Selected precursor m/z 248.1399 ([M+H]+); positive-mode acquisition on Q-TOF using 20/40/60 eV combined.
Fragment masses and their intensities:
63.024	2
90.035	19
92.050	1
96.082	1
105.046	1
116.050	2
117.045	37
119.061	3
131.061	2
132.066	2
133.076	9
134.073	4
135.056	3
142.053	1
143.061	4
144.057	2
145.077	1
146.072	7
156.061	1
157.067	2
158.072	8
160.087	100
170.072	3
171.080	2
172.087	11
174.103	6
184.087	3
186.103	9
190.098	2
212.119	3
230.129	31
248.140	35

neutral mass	247.1321
precursor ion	C13H18N3O2+
fragments	230.129 C13H16N3O+; 160.087 C9H10N3+; 117.045 C7H5N2+
neutral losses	H2O (water) to 230.129, C4H8O2 (C4H8O2) to 160.087
formula	C13H17N3O2
rdbe	7
groups	alcohol, aniline nitrogen, nitrile, pyridine, morpholine
name	6-[2-(1-hydroxyethyl)morpholin-4-yl]-2-methylpyridine-3-carbonitrile
smiles	c1cc(N2CCOC(C(C)O)C2)nc(C)c1C#N
